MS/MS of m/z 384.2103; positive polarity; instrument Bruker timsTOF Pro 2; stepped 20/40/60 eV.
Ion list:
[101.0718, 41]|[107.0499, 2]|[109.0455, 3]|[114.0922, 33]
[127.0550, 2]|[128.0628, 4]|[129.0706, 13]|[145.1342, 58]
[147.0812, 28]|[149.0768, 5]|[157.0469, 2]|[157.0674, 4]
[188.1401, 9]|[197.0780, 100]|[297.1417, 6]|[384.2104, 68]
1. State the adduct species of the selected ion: [M+H]+
2. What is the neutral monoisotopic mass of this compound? 383.2020
3. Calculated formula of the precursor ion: C19H28F2N3O3+
4. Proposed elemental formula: C19H27F2N3O3
5. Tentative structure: CN(CCN1CCOCC1)C(=O)NC1CCCc2cc(OC(F)F)ccc21
